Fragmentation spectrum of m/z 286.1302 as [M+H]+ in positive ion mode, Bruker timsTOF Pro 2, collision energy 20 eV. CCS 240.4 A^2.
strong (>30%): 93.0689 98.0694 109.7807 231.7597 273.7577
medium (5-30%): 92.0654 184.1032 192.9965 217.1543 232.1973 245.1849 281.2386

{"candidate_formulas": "C14H15N5O2 (+1.2 ppm), C9H16ClN9 (+4.2 ppm), C11H21F2NO3S (+6.7 ppm), C8H17F2N5O4 (-6.8 ppm), C12H14F3N5 (+9.8 ppm); 21 CHNOPSFCl formulas within 10 ppm", "formula": "C14H15N5O2", "name": "5-({[(2S,3S)-2-(3-methyl-1,2,4-oxadiazol-5-yl)oxolan-3-yl]methyl}amino)pyridine-2-carbonitrile", "smiles": "Cc1noc(C2OCCC2CNc2ccc(C#N)nc2)n1"}
